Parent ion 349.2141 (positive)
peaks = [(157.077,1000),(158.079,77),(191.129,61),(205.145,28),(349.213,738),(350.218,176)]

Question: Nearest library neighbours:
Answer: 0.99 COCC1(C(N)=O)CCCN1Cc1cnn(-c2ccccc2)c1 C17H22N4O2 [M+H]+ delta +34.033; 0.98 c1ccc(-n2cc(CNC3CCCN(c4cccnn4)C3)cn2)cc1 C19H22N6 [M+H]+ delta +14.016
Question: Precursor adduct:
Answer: [M+H]+
Question: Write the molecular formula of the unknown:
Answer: C20H24N6
Question: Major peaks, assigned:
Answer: 191.129 C10H15N4+; 157.077 C10H9N2+
Question: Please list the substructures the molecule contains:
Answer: secondary amine; benzene ring; piperidine; pyrazole
Question: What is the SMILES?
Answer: Cc1ccc(N2CCCC(NCc3cnn(-c4ccccc4)c3)C2)nn1
Question: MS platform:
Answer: Bruker timsTOF Pro 2
Question: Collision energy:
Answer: 20 eV
Question: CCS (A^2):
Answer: 257.5
